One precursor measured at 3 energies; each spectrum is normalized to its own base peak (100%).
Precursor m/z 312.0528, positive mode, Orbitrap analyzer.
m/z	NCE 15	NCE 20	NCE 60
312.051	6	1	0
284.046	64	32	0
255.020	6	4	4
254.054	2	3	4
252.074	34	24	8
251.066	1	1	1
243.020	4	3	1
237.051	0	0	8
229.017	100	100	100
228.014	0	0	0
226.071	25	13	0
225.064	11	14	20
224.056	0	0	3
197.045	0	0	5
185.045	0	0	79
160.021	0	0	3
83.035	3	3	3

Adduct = [M+H]+
Fragments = 229.017 C10H6F3NS+
Formula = C12H8F3N5S
Smiles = Cn1nnnc1Sc1ccnc2cc(C(F)(F)F)ccc12
Name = 1-methyl-1H-tetraazol-5-yl 7-(trifluoromethyl)-4-quinolinyl sulfide
